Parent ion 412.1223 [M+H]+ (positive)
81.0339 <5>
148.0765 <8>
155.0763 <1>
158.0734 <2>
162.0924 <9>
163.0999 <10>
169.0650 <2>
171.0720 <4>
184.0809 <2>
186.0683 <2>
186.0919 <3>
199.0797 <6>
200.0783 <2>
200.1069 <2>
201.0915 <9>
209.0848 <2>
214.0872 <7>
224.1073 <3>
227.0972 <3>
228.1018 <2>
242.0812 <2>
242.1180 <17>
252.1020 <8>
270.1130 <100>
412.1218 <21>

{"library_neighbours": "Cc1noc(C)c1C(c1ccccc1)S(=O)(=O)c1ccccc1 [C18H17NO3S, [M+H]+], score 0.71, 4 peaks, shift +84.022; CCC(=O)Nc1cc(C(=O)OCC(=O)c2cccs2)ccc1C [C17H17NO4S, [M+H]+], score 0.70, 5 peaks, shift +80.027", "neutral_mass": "411.1140", "formula": "C22H21NO5S", "precursor_ion": "C22H22NO5S+", "fragments": "270.1130 C16H16NO3+, 242.1180 C15H16NO2+, 163.0999 C10H13NO+", "groups": "amide; sulfone; methoxy; benzene ring; furan", "smiles": "COc1ccc2c(c1)CCCN2C(=O)c1ccc(CS(=O)(=O)c2ccccc2)o1", "name": "1-{5-[(benzenesulfonyl)methyl]furan-2-carbonyl}-6-methoxy-1,2,3,4-tetrahydroquinoline", "instrument": "Bruker timsTOF Pro 2", "collision_energy": "stepped 20/40/60 eV", "ccs": "199.7"}
